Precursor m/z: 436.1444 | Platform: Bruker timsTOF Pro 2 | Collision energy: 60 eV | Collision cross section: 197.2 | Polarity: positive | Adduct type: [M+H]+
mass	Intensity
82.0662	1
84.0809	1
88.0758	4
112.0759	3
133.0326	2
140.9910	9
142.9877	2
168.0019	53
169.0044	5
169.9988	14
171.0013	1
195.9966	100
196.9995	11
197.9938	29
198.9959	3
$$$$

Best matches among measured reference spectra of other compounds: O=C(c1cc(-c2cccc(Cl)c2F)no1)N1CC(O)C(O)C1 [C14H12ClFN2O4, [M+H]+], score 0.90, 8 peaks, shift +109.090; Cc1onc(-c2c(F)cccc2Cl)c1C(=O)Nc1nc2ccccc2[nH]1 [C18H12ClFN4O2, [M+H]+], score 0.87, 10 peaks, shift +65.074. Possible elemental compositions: C14H29Cl2FN5O3P (+0.5 ppm), C21H23ClFN3O4 (+2.3 ppm), C21H26Cl2F3NO (+6.4 ppm), C12H23F2N5O10 (-9.6 ppm); 207 CHNOPSFCl formulas within 10 ppm. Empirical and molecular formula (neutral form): C21H23ClFN3O4. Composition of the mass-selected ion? C21H24ClFN3O4+. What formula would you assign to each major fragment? 195.9966 C9H4ClFNO+; 168.0019 C8H4ClFN+; 88.0758 C4H10NO+. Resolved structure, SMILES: Cc1onc(-c2c(F)cccc2Cl)c1C(=O)N1CCC(C(=O)N2CCOCC2)CC1.
